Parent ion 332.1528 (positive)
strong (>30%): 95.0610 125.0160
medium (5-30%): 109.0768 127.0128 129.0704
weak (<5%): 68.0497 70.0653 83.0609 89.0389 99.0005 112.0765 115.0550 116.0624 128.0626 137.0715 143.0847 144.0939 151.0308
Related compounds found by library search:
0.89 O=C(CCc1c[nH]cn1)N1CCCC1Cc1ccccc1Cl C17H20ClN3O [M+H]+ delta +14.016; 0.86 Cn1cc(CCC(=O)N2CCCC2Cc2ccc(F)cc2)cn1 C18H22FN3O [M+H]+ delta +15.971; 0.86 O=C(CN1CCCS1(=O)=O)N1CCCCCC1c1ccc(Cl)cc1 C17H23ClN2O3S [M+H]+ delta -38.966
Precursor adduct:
[M+H]+
Formulas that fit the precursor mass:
C18H22ClN3O (+1.2 ppm), C17H27Cl2NO (-4.4 ppm), C21H18FN3 (-8.9 ppm), C15H26ClN3OS (-9.0 ppm), C10H23ClFN5O4 (+9.9 ppm); 44 CHNOPSFCl formulas within 10 ppm
Based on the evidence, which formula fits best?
C18H22ClN3O
Annotate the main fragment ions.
125.0160 C7H6Cl+; 109.0768 C6H9N2+; 95.0610 C5H7N2+
Single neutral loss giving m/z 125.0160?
C11H17N3O
What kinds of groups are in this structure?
amide; benzene ring; pyrrolidine; pyrazole; aryl chloride
Proposed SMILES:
Cn1cc(CCC(=O)N2CCCC2Cc2ccccc2Cl)cn1
MS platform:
Bruker timsTOF Pro 2
Collision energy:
60 eV
CCS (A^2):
175.3
